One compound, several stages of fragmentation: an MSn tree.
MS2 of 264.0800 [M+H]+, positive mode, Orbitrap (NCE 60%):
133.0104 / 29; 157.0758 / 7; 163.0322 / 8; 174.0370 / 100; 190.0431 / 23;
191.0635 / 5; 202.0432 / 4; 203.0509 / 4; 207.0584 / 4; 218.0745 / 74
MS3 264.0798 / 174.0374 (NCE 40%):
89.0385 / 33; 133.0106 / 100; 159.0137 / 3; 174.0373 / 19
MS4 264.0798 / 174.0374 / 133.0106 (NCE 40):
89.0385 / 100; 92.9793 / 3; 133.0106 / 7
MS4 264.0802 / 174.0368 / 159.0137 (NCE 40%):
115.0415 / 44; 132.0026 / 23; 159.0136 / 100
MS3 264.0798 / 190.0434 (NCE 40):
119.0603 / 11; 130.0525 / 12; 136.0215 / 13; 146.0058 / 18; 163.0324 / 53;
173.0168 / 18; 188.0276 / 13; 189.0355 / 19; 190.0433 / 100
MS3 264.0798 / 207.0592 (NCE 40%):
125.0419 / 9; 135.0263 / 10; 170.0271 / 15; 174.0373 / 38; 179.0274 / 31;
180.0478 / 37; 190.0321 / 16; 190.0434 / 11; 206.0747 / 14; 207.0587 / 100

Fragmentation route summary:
C12H14N3O2S+, minus C2H6N2O2 gives C10H8NS+, minus C2H3N gives C8H5S+
C12H14N3O2S+, minus C2H6N2O2 gives C10H8NS+, minus CH3 gives C9H5NS+
C12H14N3O2S+, minus C3H6O2 gives C9H8N3S+
C12H14N3O2S+, minus C2H3NO gives C10H11N2OS+
Top-ranked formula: C12H13N3O2S. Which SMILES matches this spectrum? C1CCc2sc3ncnc(NCC(=O)O)c3c2C1.
